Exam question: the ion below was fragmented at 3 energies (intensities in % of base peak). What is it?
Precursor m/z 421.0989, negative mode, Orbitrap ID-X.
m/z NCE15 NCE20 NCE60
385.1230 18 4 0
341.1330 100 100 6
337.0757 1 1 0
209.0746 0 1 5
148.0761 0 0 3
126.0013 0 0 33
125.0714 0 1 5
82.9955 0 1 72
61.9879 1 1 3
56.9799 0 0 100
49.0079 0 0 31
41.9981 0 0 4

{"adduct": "[M+Cl]-", "fragments": "385.1230 C20H21N2O4S-; 341.1330 C19H21N2O2S-; 126.0013 C5H4NOS-; 82.9955 C4H3S-", "formula": "C20H22N2O4S", "smiles": "O=C(O)c1ccc(C(=O)NC2CCN(C(=O)CCc3ccccc3)CC2)s1"}
